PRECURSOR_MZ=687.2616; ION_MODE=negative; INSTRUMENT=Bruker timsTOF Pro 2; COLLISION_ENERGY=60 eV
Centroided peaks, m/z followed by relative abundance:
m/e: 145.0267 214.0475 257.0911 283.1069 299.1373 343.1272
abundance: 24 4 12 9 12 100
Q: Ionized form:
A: [2M-H]-
Q: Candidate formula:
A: C16H19F3N2O3
Q: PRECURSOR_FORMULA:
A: C32H37F6N4O6-
Q: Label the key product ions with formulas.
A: 343.1272 C16H18F3N2O3-, 283.1069 C14H14F3N2O-, 257.0911 C12H12F3N2O-
Q: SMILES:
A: O=C(O)CCCN1CCN(C(=O)c2ccc(C(F)(F)F)cc2)CC1
